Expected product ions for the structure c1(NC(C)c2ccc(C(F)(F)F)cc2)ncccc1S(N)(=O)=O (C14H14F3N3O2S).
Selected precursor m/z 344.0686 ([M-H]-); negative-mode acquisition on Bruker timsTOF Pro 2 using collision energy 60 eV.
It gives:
major, above 30% of base peak: [145.027 [C7H4F3-], 93.047, 91.030 [C5H3N2-], 79.982 [H2NO2S-], 77.966 [NO2S-]]
moderate, 5-30%: [170.022 [C8H3F3N-], 132.056, 118.040, 107.048, 103.030, 96.999 [C4H3NS-], 63.963 [O2S-], 61.972 [NOS-]]
minor, below 5%: [209.051, 172.019, 172.015, 157.007 [C5H5N2O2S-], 146.036, 132.059, 108.033]
